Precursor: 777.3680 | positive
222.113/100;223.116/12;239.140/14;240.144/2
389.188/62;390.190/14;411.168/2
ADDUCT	[2M+H]+
NEUTRAL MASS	388.1798
FORMULA	C21H25FN2O4
PRECURSOR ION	C42H51F2N4O8+
FRAGMENTS	222.113 C12H16NO3+
SMILES	CCNC(=O)COc1ccc(CNC2CCOc3ccc(F)cc32)cc1OC
NAME	N-ethyl-2-(4-{[(6-fluoro-3,4-dihydro-2H-1-benzopyran-4-yl)amino]methyl}-2-methoxyphenoxy)acetamide
INSTRUMENT	Bruker timsTOF Pro 2
COLLISION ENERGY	20 eV
CCS	266.0
